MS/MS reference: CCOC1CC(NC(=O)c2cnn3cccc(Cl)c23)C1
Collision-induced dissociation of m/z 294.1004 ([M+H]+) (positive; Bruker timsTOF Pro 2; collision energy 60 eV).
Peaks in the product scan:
strong (>30%): 116.0373 123.9955 151.0064 179.0016
medium (5-30%): 90.0338 111.9960 115.0298 123.0000
weak (<5%): 72.9847 88.0181 89.0260 96.9846
